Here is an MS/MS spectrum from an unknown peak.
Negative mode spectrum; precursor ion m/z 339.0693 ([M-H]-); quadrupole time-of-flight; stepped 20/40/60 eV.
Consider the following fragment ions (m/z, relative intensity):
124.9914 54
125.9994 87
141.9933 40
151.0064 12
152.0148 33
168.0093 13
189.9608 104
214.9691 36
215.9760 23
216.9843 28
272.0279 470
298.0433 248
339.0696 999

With [M-H]- as the ion type, we get M = 339.0693 + 1.0073 = 340.0766.
Elemental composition C14H17ClN4O2S (+1.5 ppm, RDBE 8), picked from 109 formulas within 10 ppm.
Explaining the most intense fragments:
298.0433 C12H13ClN3O2S-, loss of C2H3N
272.0279 C10H11ClN3O2S-, loss of C4H5N
214.9691 C7H4ClN2O2S-, loss of C7H12N2
189.9608 C5H3ClN2O2S-, loss of C9H13N2
125.9994 C5H3ClN2-, loss of C9H13N2O2S
124.9914 C5H2ClN2-, loss of C9H14N2O2S
Output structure CC(CC#N)NS(=O)(=O)c1cnc(N2CC=CCC2)c(Cl)c1, formula C14H17ClN4O2S.
